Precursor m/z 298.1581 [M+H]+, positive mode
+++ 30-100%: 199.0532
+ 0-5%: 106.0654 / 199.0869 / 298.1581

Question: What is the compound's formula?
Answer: C14H23N3O2S
Question: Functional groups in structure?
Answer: sulfonamide; pyridine; piperidine
Question: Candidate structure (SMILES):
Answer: c1cccnc1C(C)N(C)S(=O)(=O)N1CCC(C)CC1
Question: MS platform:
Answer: Orbitrap ID-X
Question: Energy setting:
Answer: 15% (normalized)
